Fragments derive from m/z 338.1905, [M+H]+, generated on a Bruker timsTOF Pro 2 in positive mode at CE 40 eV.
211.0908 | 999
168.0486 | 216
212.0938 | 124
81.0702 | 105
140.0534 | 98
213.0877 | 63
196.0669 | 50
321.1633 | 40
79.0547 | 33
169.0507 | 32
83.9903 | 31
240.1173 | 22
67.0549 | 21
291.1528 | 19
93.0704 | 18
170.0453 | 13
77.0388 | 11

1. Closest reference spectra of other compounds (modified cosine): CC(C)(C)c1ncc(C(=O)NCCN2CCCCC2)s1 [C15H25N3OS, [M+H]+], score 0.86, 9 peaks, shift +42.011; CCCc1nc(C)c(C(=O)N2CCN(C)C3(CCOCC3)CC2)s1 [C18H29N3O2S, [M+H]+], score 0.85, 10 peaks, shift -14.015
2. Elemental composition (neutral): C17H27N3O2S
3. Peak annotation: 211.0908 C10H15N2OS+; 168.0486 C8H10NOS+; 81.0702 C6H9+
4. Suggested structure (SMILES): CC(C)(C)c1ncc(C(=O)N2CCNCCC23CCOCC3)s1
